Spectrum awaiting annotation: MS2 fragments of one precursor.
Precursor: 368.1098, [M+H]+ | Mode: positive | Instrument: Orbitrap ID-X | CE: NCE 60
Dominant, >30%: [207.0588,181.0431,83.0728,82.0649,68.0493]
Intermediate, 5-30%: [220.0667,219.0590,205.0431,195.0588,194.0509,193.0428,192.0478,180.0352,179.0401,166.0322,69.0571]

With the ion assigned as [M+H]+, the free molecule has mass 368.1098 - 1.0073 = 367.1025.
Tolerance 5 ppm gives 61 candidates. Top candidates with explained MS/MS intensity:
C16H21N3O3S2 +0.2 ppm, 100%
C14H15F2N7OS -0.4 ppm, 100%
C10H22N7O2PS2 +3.1 ppm, 97%
C11H16F3N7O2S -3.6 ppm, 100%
Parsimony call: C16H21N3O3S2 (+0.2 ppm, RDBE 8) beats C14H15F2N7OS, which covers the fragments equally but needs more heteroatom kinds.
Breaking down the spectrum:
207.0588 C10H11N2OS+, loss of C6H11NO2S
195.0588 C9H11N2OS+, loss of C7H11NO2S
181.0431 C8H9N2OS+, loss of C8H13NO2S
166.0322 C8H8NOS+, loss of C8H14N2O2S
83.0728 C5H9N+, loss of C11H13N2O3S2
82.0649 C5H8N+, loss of C11H14N2O3S2
68.0493 C4H6N+, loss of C12H16N2O3S2
Q: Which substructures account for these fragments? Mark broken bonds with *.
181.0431 *N(*)c1nc2cc(OC)ccc2s1
166.0322 *c1nc2cc(OC)ccc2s1
Result: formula C16H21N3O3S2, SMILES COc1ccc2sc(N3CCCN(S(=O)(=O)C4CC4)CC3)nc2c1
